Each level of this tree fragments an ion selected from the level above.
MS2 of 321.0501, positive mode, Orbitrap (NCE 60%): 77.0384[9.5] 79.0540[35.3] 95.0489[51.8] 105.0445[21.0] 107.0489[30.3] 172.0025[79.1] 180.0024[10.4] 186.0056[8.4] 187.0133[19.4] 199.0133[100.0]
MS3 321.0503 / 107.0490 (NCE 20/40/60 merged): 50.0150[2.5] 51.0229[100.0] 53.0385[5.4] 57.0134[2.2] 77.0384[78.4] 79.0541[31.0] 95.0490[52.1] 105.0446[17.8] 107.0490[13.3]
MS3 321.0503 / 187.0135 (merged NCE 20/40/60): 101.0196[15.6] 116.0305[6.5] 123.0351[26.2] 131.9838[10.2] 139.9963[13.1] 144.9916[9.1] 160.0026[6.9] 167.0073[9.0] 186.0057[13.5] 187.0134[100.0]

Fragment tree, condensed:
C15H11F2N2O2S+, minus C8H4F2N2OS gives C7H7O+
C15H11F2N2O2S+, minus C8H6O2 gives C7H5F2N2S+
Ionization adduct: [M+H]+. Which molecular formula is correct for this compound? C15H10F2N2O2S. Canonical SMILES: O=C(COc1ccccc1)Nc1nc2c(F)cc(F)cc2s1.
